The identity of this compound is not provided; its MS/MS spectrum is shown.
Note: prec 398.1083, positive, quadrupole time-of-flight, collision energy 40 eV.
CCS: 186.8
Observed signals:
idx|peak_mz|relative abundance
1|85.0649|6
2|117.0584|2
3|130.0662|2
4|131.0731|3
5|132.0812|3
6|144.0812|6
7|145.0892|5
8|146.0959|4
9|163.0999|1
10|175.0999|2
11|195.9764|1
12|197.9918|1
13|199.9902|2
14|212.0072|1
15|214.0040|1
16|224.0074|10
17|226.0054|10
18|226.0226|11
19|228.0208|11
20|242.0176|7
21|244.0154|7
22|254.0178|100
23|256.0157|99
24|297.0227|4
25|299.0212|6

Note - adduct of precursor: [M+H]+
Molecular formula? C17H24BrN3O3
Connectivity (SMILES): O1CCN(c2cc(Br)ccc2CNC(=O)NC2CC2(C)OC)CC1
